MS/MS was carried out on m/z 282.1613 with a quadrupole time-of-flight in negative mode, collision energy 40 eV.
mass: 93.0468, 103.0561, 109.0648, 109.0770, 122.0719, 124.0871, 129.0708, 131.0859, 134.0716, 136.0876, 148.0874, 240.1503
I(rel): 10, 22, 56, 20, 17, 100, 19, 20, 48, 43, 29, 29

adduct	[M-H]-
candidate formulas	C17H21N3O (+0.4 ppm), C14H22FN3O2 (-3.6 ppm), C11H26ClN3O3 (+8.1 ppm); 14 CHNOPSFCl formulas within 10 ppm
formula	C17H21N3O
smiles	Cc1nn(C)c(NC(=O)CC2CC2c2ccccc2)c1C
